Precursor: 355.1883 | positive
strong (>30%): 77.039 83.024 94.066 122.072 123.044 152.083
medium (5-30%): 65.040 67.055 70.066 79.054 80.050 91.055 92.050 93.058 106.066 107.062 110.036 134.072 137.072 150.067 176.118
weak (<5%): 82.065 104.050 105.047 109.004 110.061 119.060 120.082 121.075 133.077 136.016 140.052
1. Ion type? [M+H]+
2. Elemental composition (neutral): C18H22N6O2
3. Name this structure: 1-cyclobutyl-6-[3-(2-propyl-1,3-oxazol-4-yl)-1,2,4-oxadiazol-5-yl]-4,5,6,7-tetrahydro-1H-1,2,3-benzotriazole
4. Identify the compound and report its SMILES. CCCc1nc(-c2noc(C3CCc4nnn(C5CCC5)c4C3)n2)co1
5. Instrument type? Bruker timsTOF Pro 2
6. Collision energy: 60 eV
7. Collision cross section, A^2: 185.6
